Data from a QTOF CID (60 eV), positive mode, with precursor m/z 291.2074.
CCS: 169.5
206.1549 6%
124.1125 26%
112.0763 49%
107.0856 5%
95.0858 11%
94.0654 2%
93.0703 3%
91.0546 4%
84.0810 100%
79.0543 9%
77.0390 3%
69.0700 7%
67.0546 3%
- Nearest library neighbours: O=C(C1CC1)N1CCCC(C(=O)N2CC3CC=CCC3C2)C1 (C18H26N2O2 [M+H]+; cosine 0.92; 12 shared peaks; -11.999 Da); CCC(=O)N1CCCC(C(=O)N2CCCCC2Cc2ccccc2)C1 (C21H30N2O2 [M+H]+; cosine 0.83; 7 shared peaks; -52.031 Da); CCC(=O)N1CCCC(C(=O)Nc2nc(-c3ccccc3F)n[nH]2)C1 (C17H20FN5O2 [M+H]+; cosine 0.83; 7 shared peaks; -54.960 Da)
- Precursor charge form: [M+H]+
- What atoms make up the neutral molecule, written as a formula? C17H26N2O2
- Identify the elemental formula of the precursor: C17H27N2O2+
- Functional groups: amide; piperidine; pyrrolidine
- Predicted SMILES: CCC(=O)N1CCCC(C(=O)N2CC3CC=CCC3C2)C1
- Exam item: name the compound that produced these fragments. 1-[3-(2,3,3a,4,7,7a-hexahydro-1H-isoindole-2-carbonyl)piperidin-1-yl]propan-1-one
